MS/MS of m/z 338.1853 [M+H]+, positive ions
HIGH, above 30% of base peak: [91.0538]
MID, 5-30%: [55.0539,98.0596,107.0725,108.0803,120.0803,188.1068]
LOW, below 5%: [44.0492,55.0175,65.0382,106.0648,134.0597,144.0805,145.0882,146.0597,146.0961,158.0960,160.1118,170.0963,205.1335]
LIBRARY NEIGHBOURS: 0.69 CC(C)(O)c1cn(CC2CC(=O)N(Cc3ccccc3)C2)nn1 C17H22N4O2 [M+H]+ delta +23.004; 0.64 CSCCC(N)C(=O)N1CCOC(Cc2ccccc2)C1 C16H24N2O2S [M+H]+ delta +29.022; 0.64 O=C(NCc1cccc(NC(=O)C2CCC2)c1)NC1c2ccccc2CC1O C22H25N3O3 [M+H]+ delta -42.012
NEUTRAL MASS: 337.1790
FORMULA: C20H23N3O2
DIAGNOSTIC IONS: 91.0538 = benzyl/tropylium
SMILES: Cc1ccc(N2CC(CNC(=O)NCc3ccccc3)CC2=O)cc1
INSTRUMENT: Orbitrap ID-X
COLLISION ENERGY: NCE 60%
